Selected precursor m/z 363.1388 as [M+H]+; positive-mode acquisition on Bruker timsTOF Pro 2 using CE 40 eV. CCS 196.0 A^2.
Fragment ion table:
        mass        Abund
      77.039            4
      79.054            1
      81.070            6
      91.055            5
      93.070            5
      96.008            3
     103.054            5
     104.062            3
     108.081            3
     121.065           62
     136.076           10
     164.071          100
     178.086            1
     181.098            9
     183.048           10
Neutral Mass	362.1300
Precursor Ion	C18H23N2O4S+
Fragments	183.048 C9H11O2S+; 164.071 C9H10NO2+; 121.065 C8H9O+
Formula	C18H22N2O4S
Groups	amide, benzene ring
Smiles	CC(NC(=O)c1coc(C2CCCC2)n1)c1ccc(S(C)(=O)=O)cc1
